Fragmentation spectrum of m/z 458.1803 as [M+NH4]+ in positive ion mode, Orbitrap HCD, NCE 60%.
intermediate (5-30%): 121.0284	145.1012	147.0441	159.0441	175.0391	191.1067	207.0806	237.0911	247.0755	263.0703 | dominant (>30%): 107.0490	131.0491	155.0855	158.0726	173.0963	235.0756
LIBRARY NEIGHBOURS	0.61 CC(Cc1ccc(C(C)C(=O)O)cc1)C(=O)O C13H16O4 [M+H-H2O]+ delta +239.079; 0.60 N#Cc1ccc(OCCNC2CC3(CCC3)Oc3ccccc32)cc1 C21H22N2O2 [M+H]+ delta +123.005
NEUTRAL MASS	440.1471
FORMULA	C24H24O8
SMILES	CC1(C)OC1Cc1cc(CC2(C(=O)OC)OC(=O)C(O)=C2c2ccc(O)cc2)ccc1O
NAME	Butyrolactone III
MAIN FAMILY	Trichocomaceae
